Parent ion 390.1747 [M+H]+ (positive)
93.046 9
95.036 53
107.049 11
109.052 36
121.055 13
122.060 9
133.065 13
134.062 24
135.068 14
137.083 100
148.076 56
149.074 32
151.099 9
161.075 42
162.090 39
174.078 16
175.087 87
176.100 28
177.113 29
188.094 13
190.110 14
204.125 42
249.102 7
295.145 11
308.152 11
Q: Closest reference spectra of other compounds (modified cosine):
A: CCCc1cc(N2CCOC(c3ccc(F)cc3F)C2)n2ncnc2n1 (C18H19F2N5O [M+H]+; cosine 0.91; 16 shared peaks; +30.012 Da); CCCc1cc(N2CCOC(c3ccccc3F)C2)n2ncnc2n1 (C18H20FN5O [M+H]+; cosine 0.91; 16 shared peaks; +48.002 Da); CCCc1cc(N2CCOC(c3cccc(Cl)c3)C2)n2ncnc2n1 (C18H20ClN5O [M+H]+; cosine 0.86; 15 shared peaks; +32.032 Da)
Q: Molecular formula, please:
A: C19H21F2N5O2
Q: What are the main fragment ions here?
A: 162.090 C10H12NO+, 148.076 C9H10NO+, 133.065 C9H9O+
Q: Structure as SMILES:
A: CCCc1cc(N2CCOC(c3cccc(OC(F)F)c3)C2)n2ncnc2n1
Q: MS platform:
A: Bruker timsTOF Pro 2
Q: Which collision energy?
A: 60 eV
Q: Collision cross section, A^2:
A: 187.5
